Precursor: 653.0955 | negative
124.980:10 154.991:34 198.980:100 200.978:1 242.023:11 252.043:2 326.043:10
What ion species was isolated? [2M-H]-. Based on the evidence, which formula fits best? C14H14ClNO6. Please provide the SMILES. O=C(O)CC1CN(C(=O)c2cc(Cl)c3c(c2)OCO3)CCO1. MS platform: Bruker timsTOF Pro 2. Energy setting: 60 eV. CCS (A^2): 231.7.
